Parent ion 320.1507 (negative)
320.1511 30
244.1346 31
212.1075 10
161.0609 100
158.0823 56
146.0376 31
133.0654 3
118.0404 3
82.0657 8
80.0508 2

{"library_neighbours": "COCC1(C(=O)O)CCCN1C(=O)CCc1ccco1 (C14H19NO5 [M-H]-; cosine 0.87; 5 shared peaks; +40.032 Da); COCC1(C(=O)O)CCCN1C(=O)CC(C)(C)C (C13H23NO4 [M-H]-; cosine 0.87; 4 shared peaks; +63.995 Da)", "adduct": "[M-H]-", "formula": "C17H23NO5", "fragments": "244.1346 C15H18NO2-; 212.1075 C14H14NO-; 161.0609 C10H9O2-; 158.0823 C7H12NO3-; 146.0376 C9H6O2-", "smiles": "COCC1(C(=O)O)CCCN1C(=O)CCc1ccccc1OC", "instrument": "Bruker timsTOF Pro 2", "collision_energy": "stepped 20/40/60 eV", "ccs": "175.9"}
